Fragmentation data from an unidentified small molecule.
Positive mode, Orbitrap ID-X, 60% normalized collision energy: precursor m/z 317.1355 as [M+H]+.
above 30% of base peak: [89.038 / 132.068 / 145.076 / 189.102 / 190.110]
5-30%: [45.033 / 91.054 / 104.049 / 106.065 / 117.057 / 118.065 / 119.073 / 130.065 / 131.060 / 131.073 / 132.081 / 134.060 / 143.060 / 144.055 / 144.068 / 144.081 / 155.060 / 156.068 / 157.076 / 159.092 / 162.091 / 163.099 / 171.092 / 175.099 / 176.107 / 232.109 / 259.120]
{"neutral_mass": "316.1284", "formula": "C14H16N6O3", "smiles": "Nc1nonc1C(=O)NN=Cc1ccc(N2CCOCC2)cc1", "name": "4-amino-N'-[4-(4-morpholinyl)benzylidene]-1,2,5-oxadiazole-3-carbohydrazide"}
